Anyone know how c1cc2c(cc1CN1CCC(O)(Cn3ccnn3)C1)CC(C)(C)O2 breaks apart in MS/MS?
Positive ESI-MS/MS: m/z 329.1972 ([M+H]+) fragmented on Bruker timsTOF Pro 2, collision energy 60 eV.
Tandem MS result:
91.0546 | 1000
105.0704 | 144
119.0496 | 813
128.0622 | 106
133.0651 | 152
143.0858 | 124
146.0729 | 43
161.0964 | 689
